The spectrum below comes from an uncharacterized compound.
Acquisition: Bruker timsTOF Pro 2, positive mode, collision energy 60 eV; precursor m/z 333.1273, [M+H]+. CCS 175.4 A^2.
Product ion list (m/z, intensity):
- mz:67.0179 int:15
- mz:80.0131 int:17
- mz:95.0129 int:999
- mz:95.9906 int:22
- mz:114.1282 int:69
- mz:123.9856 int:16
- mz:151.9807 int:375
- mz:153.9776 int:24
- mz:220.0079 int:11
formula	C17H20N2O3S
smiles	O=C(Nc1ccsc1C(=O)N1CCCCCCC1)c1ccoc1
